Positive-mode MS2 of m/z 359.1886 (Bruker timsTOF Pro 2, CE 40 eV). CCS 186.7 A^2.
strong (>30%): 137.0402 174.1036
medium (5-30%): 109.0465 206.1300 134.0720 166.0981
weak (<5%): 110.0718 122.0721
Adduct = [M+H]+
Formula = C19H23FN4O2
Smiles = COC1CC(CNC(=O)c2cc(F)ccc2C)N(c2cc(C)ncn2)C1
